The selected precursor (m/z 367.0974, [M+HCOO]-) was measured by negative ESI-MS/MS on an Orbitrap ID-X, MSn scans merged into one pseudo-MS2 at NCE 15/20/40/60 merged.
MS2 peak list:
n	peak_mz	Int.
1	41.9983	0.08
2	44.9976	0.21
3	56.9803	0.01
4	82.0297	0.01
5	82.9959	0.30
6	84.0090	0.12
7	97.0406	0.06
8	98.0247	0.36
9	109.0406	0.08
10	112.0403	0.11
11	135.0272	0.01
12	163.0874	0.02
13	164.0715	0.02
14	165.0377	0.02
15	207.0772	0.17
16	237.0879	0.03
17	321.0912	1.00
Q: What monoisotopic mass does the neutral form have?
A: 322.0987
Q: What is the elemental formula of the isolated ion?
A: C16H19N2O6S-
Q: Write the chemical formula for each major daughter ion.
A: 321.0912 C15H17N2O4S-, 98.0247 C4H4NO2-, 82.9959 C4H3S-
Q: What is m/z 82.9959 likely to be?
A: C4H3S-
Q: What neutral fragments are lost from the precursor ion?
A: CH2O2 (formic acid from the adduct) to 321.0912
Q: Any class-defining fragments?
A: 41.9983 = cyanate
Q: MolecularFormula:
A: C15H18N2O4S
Q: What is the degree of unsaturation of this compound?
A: 8
Q: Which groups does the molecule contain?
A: amide; imide; thiophene
Q: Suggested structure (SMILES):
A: O=C(CN1C(=O)CCC1=O)NC1(c2cccs2)CCOCC1
